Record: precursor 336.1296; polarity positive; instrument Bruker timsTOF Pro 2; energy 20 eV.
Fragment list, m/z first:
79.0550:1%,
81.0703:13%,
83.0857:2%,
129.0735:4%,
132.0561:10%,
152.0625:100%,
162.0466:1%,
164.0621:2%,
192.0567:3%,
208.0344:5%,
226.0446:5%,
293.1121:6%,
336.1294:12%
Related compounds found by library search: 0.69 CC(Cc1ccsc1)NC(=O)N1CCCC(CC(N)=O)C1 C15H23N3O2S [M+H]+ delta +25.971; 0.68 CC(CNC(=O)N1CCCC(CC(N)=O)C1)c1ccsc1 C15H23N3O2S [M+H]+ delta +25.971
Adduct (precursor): [M+H]+
Neutral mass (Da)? 335.1216
Elemental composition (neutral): C15H18FN5OS
What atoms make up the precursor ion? C15H19FN5OS+
Substructures: amide; thioether; benzene ring; aryl fluoride
Enter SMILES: O=C(CSCC1CCCC1)Nc1cc(-n2cnnn2)ccc1F
